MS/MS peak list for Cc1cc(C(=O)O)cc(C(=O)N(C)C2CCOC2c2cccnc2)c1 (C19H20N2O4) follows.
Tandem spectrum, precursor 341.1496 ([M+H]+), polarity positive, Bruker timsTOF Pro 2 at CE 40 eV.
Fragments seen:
ProductMz  RA
---------------------
77.0392    2
80.0501    2
103.0548   2
119.0500   2
120.0812   3
121.0652   5
130.0654   6
131.0505   11
135.0444   11
147.0444   9
148.0760   100
163.0394   42
323.1396   3
CCS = 179.7
